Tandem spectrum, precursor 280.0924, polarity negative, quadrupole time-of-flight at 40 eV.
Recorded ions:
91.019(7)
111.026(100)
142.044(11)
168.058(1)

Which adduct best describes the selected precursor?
[M-H]-
State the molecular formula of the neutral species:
C13H16FN3OS
Which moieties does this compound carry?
thioether; benzene ring; aryl fluoride
Structure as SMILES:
CC(C)c1nnc(SCCOc2ccc(F)cc2)[nH]1
